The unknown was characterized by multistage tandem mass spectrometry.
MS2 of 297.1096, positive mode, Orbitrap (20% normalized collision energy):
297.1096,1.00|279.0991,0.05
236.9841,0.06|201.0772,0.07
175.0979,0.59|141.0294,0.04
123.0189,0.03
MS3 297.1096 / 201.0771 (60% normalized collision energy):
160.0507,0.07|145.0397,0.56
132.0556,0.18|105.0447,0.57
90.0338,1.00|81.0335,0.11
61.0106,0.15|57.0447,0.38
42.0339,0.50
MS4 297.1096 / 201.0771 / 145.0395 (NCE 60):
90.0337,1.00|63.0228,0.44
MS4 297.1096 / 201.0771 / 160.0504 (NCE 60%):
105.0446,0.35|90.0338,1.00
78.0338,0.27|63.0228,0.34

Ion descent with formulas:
C14H13N6O2+, minus C4H4N2O gives C10H9N4O+, minus C2H4N2 gives C8H5N2O+
C14H13N6O2+, minus C4H4N2O gives C10H9N4O+, minus C2H3N gives C8H6N3O+
ADDUCT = [M+H]+
FORMULA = C14H12N6O2
SMILES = Cc1nc(-c2cccc(NC(=O)c3ccc(=O)[nH]n3)c2)n[nH]1
NAME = N-[3-(5-methyl-1H-1,2,4-triazol-3-yl)phenyl]-6-oxo-1,6-dihydropyridazine-3-carboxamide
